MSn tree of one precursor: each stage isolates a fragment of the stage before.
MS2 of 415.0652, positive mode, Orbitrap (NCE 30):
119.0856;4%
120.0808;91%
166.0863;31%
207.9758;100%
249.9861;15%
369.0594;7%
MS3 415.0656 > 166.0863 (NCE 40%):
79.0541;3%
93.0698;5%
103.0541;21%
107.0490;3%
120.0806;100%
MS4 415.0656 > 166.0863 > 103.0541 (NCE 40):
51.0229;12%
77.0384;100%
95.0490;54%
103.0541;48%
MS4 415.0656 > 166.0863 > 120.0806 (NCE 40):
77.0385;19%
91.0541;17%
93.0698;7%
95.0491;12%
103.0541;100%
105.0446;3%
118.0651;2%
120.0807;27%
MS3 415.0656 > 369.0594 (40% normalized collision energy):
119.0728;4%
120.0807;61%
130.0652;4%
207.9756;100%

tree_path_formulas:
C20H20BrN2O3+ -(C11H8BrNO)-> C9H12NO2+ -(CH5NO2)-> C8H7+
C20H20BrN2O3+ -(C11H8BrNO)-> C9H12NO2+ -(CH2O2)-> C8H10N+
C20H20BrN2O3+ -(CH2O2)-> C19H18BrN2O+
Adduct: [M+H]+
Formula: C20H19BrN2O3
Smiles: O=C(CCn1ccc2c(Br)cccc21)NC(Cc1ccccc1)C(=O)O
